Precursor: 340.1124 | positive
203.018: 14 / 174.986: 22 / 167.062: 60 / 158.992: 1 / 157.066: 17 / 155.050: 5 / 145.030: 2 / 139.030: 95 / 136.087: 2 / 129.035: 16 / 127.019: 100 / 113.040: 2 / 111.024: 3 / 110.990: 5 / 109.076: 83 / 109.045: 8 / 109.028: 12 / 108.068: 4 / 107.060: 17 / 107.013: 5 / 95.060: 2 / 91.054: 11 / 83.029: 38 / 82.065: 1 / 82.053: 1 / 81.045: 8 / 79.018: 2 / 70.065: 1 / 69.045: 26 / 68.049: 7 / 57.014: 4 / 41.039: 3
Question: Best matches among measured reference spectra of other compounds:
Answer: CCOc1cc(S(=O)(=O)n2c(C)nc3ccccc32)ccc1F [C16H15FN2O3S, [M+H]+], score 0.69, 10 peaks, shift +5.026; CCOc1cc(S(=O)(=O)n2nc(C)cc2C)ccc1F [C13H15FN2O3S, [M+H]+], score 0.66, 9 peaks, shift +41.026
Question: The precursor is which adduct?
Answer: [M+H]+
Question: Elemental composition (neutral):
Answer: C15H18FN3O3S
Question: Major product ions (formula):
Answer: 203.018 C8H8FO3S+; 174.986 C6H4FO3S+; 109.076 C6H9N2+; 109.045 C7H6F+; 107.060 C6H7N2+; 91.054 C7H7+; 83.029 C5H4F+; 69.045 C3H5N2+
Question: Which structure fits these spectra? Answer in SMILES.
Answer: CCOc1ccc(S(=O)(=O)N2CC(Cn3ccnc3)C2)cc1F
Question: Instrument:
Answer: Orbitrap ID-X
Question: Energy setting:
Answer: NCE 60
